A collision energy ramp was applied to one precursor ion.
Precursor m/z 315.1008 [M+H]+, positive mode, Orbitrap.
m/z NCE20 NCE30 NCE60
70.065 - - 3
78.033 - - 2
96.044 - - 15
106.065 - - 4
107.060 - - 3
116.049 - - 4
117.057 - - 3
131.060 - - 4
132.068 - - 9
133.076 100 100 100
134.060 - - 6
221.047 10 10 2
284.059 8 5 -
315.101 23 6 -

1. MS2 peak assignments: 221.047 C11H10ClN2O+, 133.076 C8H9N2+
2. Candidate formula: C16H15ClN4O
3. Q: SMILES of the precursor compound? CN(c1nc2ccc(Cl)cc2o1)C1CN(c2ccccn2)C1
